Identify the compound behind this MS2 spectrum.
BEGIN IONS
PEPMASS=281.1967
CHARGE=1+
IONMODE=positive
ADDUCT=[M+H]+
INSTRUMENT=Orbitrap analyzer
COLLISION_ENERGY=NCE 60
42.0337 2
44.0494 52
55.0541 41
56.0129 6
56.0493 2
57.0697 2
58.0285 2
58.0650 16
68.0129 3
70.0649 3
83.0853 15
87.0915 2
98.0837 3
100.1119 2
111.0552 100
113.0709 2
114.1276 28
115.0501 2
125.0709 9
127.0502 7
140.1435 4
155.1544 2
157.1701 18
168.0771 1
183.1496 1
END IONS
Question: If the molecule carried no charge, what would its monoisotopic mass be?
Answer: 280.1899
Question: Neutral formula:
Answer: C14H24N4O2
Question: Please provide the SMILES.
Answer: CN1CCN(C(=O)Cc2nonc2C)C(CC(C)C)C1
